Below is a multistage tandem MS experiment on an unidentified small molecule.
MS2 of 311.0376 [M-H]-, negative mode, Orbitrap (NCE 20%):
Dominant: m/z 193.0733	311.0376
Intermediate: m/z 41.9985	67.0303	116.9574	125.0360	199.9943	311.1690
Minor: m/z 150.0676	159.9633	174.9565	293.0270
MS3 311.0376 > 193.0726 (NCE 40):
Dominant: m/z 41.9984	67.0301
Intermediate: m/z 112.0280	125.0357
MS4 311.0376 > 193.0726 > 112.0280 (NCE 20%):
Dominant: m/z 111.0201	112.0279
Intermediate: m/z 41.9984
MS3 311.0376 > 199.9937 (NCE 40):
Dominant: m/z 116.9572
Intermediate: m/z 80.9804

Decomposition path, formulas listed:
C12H12ClN4O2S- -(C4H3ClS)-> C8H9N4O2- -(C4H5N2)-> C4H4N2O2-
C12H12ClN4O2S- -(C4H5N3O)-> C8H7ClNOS-
{"formula": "C12H13ClN4O2S", "smiles": "c1(Cl)cscc1C(=O)NC(C)(Cn1cccn1)C(N)=O"}
